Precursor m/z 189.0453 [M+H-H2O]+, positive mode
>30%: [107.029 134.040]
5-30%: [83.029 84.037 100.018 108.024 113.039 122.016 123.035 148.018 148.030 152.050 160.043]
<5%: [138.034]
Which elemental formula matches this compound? C10H7FN2O2. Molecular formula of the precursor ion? C10H6FN2O+. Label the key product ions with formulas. 122.016 C7H3FO+, 113.039 C6H6FO+, 107.029 C7H4F+. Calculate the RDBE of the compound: 8. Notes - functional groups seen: carboxylic acid; benzene ring; pyrazole; aryl fluoride. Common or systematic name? 5-FLUORO-2-(1H-PYRAZOL-1-YL)BENZOIC ACID. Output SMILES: O=C(O)c1cc(F)ccc1-n1cccn1. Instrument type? Orbitrap ID-X. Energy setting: NCE 60%.
